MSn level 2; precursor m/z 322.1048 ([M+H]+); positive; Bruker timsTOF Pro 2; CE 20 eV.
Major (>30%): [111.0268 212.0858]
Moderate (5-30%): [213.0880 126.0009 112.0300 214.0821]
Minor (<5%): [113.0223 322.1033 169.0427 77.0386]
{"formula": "C15H19N3OS2", "smiles": "C1CN(C(=O)c2csnc2C)CCN1C(C)c1ccsc1"}
